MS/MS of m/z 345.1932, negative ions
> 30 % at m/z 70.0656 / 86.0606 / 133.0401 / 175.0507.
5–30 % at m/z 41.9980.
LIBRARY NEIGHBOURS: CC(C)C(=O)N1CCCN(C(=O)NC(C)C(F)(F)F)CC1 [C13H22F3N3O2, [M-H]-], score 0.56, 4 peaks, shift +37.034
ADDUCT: [M-H]-
CANDIDATE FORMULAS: C18H26N4O3 (0.0 ppm), C11H26N10OS (-2.0 ppm), C12H27N8O2P (+2.9 ppm); 16 CHNOPSFCl formulas within 5 ppm
FORMULA: C18H26N4O3
DIAGNOSTIC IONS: 41.9980 = cyanate
SMILES: CC(=O)Nc1cccc(NC(=O)N2CCCN(C(=O)C(C)C)CC2)c1
INSTRUMENT: Orbitrap ID-X
COLLISION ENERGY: NCE 60%
